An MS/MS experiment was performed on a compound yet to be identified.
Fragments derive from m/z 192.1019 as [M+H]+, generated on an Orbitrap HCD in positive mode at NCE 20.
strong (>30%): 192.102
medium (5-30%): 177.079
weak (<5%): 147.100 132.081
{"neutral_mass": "191.0946", "precursor_ion": "C11H14NO2+", "fragments": "177.079 C10H11NO2+, 132.081 C9H10N+", "neutral_losses": "CH3 (a methyl radical) to 177.079, C2H4O2 (acetic acid) to 132.081", "formula": "C11H13NO2", "rdbe": "6", "groups": "carboxylic acid, aniline nitrogen, benzene ring", "smiles": "CN1CCc2cc(CC(=O)O)ccc21"}
